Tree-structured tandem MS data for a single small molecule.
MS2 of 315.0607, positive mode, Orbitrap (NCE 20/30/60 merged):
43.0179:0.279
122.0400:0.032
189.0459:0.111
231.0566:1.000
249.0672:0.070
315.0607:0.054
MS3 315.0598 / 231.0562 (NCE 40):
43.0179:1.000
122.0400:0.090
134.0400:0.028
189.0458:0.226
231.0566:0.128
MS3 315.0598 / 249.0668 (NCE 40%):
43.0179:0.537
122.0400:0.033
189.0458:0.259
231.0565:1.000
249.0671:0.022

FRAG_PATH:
C16H12FN2O2S+, minus C4H4S gives C12H8FN2O2+
- Adduct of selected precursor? [M+H]+
- what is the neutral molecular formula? C16H11FN2O2S
- Please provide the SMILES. CC(=O)c1nn(-c2ccc(F)cc2)cc1C(=O)c1cccs1
